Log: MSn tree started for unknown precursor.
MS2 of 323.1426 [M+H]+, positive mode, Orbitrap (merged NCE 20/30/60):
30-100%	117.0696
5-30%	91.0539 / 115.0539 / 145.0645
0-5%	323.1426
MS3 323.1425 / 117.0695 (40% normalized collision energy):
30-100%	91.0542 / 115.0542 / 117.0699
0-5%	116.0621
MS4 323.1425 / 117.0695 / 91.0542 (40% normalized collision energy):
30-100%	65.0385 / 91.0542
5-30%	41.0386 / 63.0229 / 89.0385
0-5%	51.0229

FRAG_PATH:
C16H23N2O3S+, minus C7H14N2O3S gives C9H9+, minus C2H2 gives C7H7+
1. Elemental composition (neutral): C16H22N2O3S
2. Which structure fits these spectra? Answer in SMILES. CCS(=O)(=O)N1CCN(C(=O)C2(c3ccccc3)CC2)CC1
